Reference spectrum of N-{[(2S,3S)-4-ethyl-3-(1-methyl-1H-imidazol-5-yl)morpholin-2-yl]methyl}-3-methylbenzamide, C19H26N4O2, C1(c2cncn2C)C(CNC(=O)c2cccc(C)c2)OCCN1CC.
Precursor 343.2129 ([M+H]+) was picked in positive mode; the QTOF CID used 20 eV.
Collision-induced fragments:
{119.0494, 2.9} C8H7O+,
{125.0715, 4.5} C6H9N2O+,
{126.0918, 30.8} C7H12NO+,
{196.1453, 28.0} C10H18N3O+,
{208.1454, 12.3} C11H18N3O+,
{247.1453, 5.4} C14H19N2O2+,
{261.1606, 2.1} C15H21N2O2+,
{272.1403, 69.8} C15H18N3O2+,
{298.1564, 11.2} C17H20N3O2+,
{343.2140, 100.0} C19H27N4O2+
CCS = 184.8
